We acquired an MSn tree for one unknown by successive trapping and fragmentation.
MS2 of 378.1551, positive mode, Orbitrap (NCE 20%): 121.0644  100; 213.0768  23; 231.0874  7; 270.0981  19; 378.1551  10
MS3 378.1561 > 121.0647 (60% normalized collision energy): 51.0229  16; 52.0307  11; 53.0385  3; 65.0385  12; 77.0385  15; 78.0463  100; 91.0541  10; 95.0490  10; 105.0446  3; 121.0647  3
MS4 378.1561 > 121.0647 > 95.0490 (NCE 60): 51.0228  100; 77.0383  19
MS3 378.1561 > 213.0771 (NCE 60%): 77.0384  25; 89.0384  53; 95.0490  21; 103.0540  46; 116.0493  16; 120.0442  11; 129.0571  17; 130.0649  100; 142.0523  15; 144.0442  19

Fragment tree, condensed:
C20H20N5O3+ -(C12H11N5O2)-> C8H9O+ -(C2H2)-> C6H7O+
1. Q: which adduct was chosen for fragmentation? [M+H]+
2. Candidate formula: C20H19N5O3
3. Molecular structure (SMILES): COc1ccc(Cn2c(=O)n(C)c(=O)c3c(Nc4ccccc4)[nH]nc32)cc1
